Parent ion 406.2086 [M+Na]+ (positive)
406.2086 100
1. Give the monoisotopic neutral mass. 383.2209
2. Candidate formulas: C15H26FN9O2 (+0.1 ppm), C10H26F5N9O (+3.5 ppm), C22H29N3O3 (-3.9 ppm), C13H31FN7O3P (-4.2 ppm), C18H33N5S2 (+4.3 ppm); 23 CHNOPSFCl formulas within 5 ppm
3. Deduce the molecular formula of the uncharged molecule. C22H29N3O3
4. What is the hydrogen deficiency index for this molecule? 10
5. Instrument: Orbitrap ID-X
6. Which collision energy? 20% (normalized)
